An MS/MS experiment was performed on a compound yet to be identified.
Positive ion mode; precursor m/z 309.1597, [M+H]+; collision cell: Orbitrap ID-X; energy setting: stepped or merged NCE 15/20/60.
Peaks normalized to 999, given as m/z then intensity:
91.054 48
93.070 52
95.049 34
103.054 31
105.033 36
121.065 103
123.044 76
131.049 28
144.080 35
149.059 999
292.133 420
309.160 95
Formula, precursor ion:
C19H21N2O2+
Note: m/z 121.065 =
C8H9O+
NEUTRAL_LOSSES:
H3N (ammonia) to 292.133
From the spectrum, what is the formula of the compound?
C19H20N2O2
What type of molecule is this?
Indoles and derivatives / Tryptamines and derivatives
Inferred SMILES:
c1ccc2c(CCNCc3ccc4c(c3)OCCO4)c[nH]c2c1
